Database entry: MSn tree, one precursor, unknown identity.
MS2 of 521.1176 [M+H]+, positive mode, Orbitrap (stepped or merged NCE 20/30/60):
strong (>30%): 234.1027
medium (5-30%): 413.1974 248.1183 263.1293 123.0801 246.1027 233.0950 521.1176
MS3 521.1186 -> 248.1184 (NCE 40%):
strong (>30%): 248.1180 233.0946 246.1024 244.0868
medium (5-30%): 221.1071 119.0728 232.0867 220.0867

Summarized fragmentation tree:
C26H26BrN4O3+ -(C10H12BrNO3)-> C16H14N3+
Best-fit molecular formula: C26H25BrN4O3
Superclass/class: Amino acids, peptides, and analogues
Elucidated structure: C1(NC(Cc2ccc(Nc3nccc4ccncc34)cc2)C(=O)O)=C(Br)C(=O)C12CCCCC2
Name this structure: Zaurategrast
